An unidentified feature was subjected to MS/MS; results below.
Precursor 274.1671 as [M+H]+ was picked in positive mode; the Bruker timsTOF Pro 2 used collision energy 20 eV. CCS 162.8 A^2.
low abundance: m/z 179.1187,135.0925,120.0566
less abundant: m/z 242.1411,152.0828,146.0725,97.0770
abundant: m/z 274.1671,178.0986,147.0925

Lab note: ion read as [M+H]+, so M = 274.1671 - 1.0073 = 273.1598 Da.
Accurate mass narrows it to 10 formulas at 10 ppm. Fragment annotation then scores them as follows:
C11H20FN5O2 -1.0 ppm, 17%
C12H24N3O2P -2.9 ppm, 17%
C14H19N5O +3.2 ppm, 100%
C13H24ClN3O -3.5 ppm, 6%
C11H23N5OS -9.2 ppm, 17%
Best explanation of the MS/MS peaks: C14H19N5O (+3.2 ppm, RDBE 8).
Major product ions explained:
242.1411 C13H16N5+, loss of methanol (CH4O)
178.0986 C9H12N3O+, loss of C5H8N2
152.0828 C7H10N3O+, loss of C7H10N2
147.0925 C9H11N2+, loss of C5H9N3O
146.0725 C8H8N3+, loss of C6H12N2O
Substructure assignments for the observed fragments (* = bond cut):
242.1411 *C1CC(c2nc(C)c(C)[nH]2)N(c2ncccn2)C1
178.0986 *C1CC(OC)CN1c1ncccn1
152.0828 *C(CN(*)c1ncccn1)OC
146.0725 *C1CC(*)N(c2ncccn2)C1
What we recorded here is 2-[(2S,4R)-2-(4,5-dimethyl-1H-imidazol-2-yl)-4-methoxypyrrolidin-1-yl]pyrimidine, with formula C14H19N5O and SMILES COC1CC(c2nc(C)c(C)[nH]2)N(c2ncccn2)C1.
